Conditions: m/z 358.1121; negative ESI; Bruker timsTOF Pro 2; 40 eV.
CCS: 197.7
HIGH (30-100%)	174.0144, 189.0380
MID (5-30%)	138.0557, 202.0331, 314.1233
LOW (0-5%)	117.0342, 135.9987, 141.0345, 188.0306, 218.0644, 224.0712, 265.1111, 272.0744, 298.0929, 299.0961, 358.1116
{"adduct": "[M-H]-", "formula": "C19H21NO4S", "smiles": "COc1ccc(-c2ccc(CNC(=O)C3CCC(C(=O)O)C3)s2)cc1"}
